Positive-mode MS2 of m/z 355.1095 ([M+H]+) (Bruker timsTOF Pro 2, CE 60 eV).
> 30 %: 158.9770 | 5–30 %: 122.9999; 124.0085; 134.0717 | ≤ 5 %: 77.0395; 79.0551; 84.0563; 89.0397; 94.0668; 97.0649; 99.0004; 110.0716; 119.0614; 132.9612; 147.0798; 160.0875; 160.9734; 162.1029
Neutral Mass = 354.1014
Candidate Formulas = C21H19ClO3 (-0.1 ppm), C16H20Cl2N4O (+2.3 ppm), C12H18N8OS2 (-6.4 ppm), C15H17F2N4O2P (-9.9 ppm); 115 CHNOPSFCl formulas within 10 ppm
Formula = C16H20Cl2N4O
Fragments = 158.9770 C7H5Cl2+, 134.0717 C7H8N3+, 124.0085 C7H5Cl+, 122.9999 C7H4Cl+, 89.0397 C7H5+
Smiles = Cc1nnc(C2CC(O)C(CNCc3ccc(Cl)cc3Cl)C2)[nH]1
